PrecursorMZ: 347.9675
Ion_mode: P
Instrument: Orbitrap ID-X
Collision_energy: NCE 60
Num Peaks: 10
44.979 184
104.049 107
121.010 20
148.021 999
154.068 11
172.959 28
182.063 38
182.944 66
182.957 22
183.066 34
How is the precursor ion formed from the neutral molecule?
[M+H]+
What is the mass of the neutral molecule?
346.9616
Which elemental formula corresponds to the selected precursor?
C15H11BrNO2S+
Any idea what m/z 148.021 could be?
C8H6NS+
Seeing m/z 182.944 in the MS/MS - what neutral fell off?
C8H7NOS
Q: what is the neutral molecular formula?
C15H10BrNO2S
Contained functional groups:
ester, benzene ring, thiazole, aryl bromide
Any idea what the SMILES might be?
O=C(OCc1nc2ccccc2s1)c1cccc(Br)c1
Annotated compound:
benzo[d]thiazol-2-ylmethyl 3-bromobenzoate
